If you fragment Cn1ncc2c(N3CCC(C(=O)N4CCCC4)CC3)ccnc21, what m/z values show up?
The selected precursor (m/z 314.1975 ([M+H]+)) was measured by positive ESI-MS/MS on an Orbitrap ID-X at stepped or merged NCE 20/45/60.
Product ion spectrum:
+++, over 30%	215.129 [C12H15N4+], 243.124 [C13H15N4O+], 314.197 [C17H24N5O+]
++, 5 to 30%	55.054 [C4H7+], 98.060 [C5H8NO+], 161.082 [C8H9N4+], 166.123 [C10H16NO+]
+, up to 5%	70.065 [C4H8N+], 72.081 [C4H10N+], 162.090 [C8H10N4+], 187.098 [C10H11N4+], 225.114 [C13H13N4+]
